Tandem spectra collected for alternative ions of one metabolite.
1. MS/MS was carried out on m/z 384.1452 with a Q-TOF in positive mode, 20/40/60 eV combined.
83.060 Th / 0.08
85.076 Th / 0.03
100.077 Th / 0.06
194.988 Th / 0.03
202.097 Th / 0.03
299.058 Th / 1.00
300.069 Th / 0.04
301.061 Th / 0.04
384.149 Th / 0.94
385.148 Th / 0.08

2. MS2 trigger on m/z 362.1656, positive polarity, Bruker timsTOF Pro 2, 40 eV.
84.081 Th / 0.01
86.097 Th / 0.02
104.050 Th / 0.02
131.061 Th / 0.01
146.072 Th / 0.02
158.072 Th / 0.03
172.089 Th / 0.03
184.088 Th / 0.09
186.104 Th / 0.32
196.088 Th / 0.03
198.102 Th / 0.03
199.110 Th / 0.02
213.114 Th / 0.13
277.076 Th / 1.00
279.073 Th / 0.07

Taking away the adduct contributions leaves 361.1560 from 384.1452 as [M+Na]+; 361.1583 from 362.1656 as [M+H]+.
Which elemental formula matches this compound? C17H23N5O2S
Assign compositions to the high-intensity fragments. from the [M+H]+ precursor, 277.076 C12H13N4O2S+; 213.114 C12H13N4+; 186.104 C11H12N3+; 184.088 C11H10N3+
Resolved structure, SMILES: O=S(=O)(NC1CCc2nnc(-c3ccccc3)n2C1)N1CCCCC1
